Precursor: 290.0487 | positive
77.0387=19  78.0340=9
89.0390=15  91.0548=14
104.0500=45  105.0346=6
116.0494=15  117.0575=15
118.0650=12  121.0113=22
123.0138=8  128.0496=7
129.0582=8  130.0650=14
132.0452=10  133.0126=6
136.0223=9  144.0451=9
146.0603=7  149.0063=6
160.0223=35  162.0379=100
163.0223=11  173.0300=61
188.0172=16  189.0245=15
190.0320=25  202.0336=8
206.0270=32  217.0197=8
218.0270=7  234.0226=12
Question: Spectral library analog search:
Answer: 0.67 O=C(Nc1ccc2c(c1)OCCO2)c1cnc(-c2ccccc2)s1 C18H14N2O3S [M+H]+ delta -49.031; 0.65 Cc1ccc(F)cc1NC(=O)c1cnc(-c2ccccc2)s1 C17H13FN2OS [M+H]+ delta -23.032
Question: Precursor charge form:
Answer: [M+H]+
Question: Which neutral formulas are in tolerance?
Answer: C14H11NO4S (+1.9 ppm), C15H7N5S (-2.7 ppm), C9H9ClF5N3 (+3.1 ppm), C6H10ClF2N5O4 (+8.6 ppm); 45 CHNOPSFCl formulas within 10 ppm
Question: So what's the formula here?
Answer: C14H11NO4S
Question: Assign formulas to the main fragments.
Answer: 234.0226 C11H8NO3S+; 190.0320 C10H8NOS+; 189.0245 C10H7NOS+; 188.0172 C10H6NOS+; 173.0300 C10H7NS+; 91.0548 C7H7+; 89.0390 C7H5+; 77.0387 C6H5+
Question: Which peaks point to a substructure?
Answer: 91.0548 = benzyl/tropylium; 77.0387 = phenyl
Question: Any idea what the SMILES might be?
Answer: c12cc(C=Cc3ncc(C(=O)O)s3)ccc1OCCO2
Question: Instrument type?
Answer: Bruker timsTOF Pro 2
Question: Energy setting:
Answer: 60 eV
Question: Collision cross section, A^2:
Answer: 167.7
